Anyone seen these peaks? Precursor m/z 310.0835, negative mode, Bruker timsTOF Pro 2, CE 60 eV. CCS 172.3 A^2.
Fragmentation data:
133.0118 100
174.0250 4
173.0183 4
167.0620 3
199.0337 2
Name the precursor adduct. [M-H]-. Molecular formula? C14H15F2N3OS. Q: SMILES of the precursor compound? CCN(CC(F)F)C(=O)Nc1ncc(-c2ccccc2)s1.
